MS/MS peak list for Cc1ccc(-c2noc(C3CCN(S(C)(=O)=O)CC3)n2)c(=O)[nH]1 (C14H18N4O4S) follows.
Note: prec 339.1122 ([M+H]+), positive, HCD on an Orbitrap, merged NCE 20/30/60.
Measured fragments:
Major (over 30%): 84.0805	150.0660	162.0582	339.1117
Moderate (5 to 30%): 55.0540	56.0493	82.0648	83.0727	105.0444	108.0111	190.0532
Minor (up to 5%): 98.0597
